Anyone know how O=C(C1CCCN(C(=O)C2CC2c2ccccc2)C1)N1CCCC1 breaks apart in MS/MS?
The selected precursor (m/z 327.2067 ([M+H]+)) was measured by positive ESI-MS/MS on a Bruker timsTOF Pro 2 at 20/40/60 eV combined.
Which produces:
327.2075 100 C20H27N2O2+
309.1951 2 C20H25N2O+
256.1339 16 C16H18NO2+
228.1382 4 C15H18NO+
209.1288 8 C11H17N2O2+
183.1502 52 C10H19N2O+
181.1348 2 C10H17N2O+
154.1235 8 C9H16NO+
145.0658 38 C10H9O+
127.0552 76 C10H7+
117.0708 38 C9H9+
115.0552 23 C9H7+
112.0766 18 C6H10NO+
98.0609 6 C5H8NO+
91.0550 12 C7H7+
84.0812 25 C5H10N+
72.0812 10 C4H10N+
